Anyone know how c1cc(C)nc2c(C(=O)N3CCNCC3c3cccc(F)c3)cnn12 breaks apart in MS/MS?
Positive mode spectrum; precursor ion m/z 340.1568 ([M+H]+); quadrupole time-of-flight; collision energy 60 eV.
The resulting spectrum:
{(78.034,5) (93.046,2) (105.046,22) (132.056,27) (159.068,4) (160.051,100)}
CCS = 179.1
